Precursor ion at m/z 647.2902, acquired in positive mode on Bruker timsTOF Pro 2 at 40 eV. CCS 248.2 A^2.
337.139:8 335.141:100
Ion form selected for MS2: [2M+Na]+
Suggest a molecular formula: C15H24N2O3S
